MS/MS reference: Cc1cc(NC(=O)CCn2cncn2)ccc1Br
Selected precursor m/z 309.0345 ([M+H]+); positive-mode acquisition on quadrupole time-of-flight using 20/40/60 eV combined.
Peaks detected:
S (> 30 %): 104.050 105.058 183.976 240.003 309.035 | M (5–30 %): 90.047 132.081 133.089 211.971
CCS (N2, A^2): 170.7
